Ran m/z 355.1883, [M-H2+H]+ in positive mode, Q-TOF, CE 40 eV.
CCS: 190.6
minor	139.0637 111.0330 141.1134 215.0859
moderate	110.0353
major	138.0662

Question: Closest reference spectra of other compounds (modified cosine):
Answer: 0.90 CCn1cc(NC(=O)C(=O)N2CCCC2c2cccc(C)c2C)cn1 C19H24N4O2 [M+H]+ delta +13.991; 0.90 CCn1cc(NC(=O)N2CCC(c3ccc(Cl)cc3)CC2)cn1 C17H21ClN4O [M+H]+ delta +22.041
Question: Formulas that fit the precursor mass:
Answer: C13H27F3N6S (-0.9 ppm), C15H25FN6O3 (-1.5 ppm), C18H24N6O2 (+1.7 ppm), C14H30ClFN4O3 (-6.7 ppm), C18H29FN2O2S (+9.3 ppm); 49 CHNOPSFCl formulas within 10 ppm
Question: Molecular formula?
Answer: C18H24N6O2
Question: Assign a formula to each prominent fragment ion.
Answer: 138.0662 C6H8N3O+; 110.0353 C4H4N3O+
Question: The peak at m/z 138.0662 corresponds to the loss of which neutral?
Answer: C12H15N3O
Question: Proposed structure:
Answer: CCn1nc(C)c(C(=O)N2CC3CCCC3(c3nnc(C4CC4)o3)C2)n1
